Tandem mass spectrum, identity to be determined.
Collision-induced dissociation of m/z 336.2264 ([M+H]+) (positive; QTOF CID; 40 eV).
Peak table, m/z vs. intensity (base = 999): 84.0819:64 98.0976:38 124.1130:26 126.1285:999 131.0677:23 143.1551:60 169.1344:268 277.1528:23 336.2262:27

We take [M+H]+, so the intact neutral weighs 336.2264 - 1.0073 = 335.2191 Da.
15 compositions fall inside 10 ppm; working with C16H28F3N3O (+2.0 ppm; RDBE 3).
Proposed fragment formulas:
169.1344 C9H17N2O+, loss of C7H12F3N
143.1551 C8H19N2+, loss of C8H10F3NO
126.1285 C8H16N+, loss of C8H13F3N2O
98.0976 C6H12N+, loss of C10H17F3N2O
84.0819 C5H10N+, loss of C11H19F3N2O; tetrahydropyridinium (piperidine type)
Putative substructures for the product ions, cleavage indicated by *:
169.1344 *C(=O)NC1CCN(CCC)CC1
143.1551 *NC1CCN(CCC)CC1
126.1285 *C1CCN(CCC)CC1
Verdict: CCCN1CCC(NC(=O)NC2CCCC(C(F)(F)F)C2)CC1 (formula C16H28F3N3O).
Note: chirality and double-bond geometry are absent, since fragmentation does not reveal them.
